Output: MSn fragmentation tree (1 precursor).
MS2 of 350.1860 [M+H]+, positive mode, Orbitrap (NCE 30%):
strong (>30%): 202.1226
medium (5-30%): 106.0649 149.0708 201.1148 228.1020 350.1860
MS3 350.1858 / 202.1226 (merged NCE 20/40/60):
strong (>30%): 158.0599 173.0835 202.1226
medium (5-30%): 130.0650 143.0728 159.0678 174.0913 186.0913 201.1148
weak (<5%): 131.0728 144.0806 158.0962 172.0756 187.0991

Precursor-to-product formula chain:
C21H24N3O2+, minus C8H8N2O gives C13H16NO+
Formula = C21H23N3O2
Smiles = CCn1cc(-c2ccc(OC)cc2)cc1C(=O)NC(C)c1cccnc1
Name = 1-ETHYL-4-(4-METHOXYPHENYL)-N-[1-(PYRIDIN-3-YL)ETHYL]-1H-PYRROLE-2-CARBOXAMIDE
